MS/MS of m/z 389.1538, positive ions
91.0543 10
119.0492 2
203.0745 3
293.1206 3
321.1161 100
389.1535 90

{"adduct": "[M+H]+", "neutral_mass": "388.1459", "candidate_formulas": "C18H18F2N6O2 (+1.5 ppm), C15H22ClF5N4 (+3.1 ppm), C15H25ClN6O2S (+4.4 ppm), C21H17FN6O (+4.5 ppm), C20H24F4OS (-4.8 ppm); 125 CHNOPSFCl formulas within 10 ppm", "formula": "C18H18F2N6O2", "smiles": "O=C(c1ccc(Cn2cccn2)cc1)N1CCn2c(nn(CC(F)F)c2=O)C1", "instrument": "Bruker timsTOF Pro 2", "collision_energy": "20 eV", "ccs": "179.6"}
